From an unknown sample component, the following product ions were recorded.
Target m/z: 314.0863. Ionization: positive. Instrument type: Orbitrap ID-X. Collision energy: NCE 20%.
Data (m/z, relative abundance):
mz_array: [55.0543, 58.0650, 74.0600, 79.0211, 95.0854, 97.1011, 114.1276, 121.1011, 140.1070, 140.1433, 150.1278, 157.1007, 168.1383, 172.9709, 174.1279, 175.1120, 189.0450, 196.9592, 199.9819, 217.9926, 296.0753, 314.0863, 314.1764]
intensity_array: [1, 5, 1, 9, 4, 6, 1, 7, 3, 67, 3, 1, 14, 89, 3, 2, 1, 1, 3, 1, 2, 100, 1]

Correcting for [M+H]+, the parent compound comes out at 314.0863 - 1.0073 = 313.0790 Da.
The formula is C13H20BrN3O (+0.2 ppm, RDBE 5).
Which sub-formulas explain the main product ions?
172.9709 C5H6BrN2+, loss of C8H15NO
168.1383 C10H18NO+, loss of C3H3BrN2
140.1433 C9H18N+, loss of C4H3BrN2O
97.1011 C7H13+, loss of C6H8BrN3O
58.0650 C3H8N+, loss of C10H13BrN2O
For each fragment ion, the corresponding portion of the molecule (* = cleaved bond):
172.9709 *C(C)n1cc(Br)cn1
168.1383 *C(C)C(=O)NCCC1CCCC1
97.1011 *CCC1CCCC1
It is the C13H20BrN3O compound drawn as CC(C(=O)NCCC1CCCC1)n1cc(Br)cn1.
